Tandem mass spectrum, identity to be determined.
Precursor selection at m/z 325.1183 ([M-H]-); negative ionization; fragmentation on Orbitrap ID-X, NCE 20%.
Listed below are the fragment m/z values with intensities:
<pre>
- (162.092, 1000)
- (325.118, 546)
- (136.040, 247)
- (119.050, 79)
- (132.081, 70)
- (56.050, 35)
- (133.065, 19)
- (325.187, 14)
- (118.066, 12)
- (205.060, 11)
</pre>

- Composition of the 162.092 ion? C10H12NO-
- What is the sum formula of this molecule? C18H18N2O4
- Which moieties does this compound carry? urea; benzene ring; morpholine
- Structure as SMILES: O=C(Nc1ccc2c(c1)OCO2)N1CCOC(c2ccccc2)C1
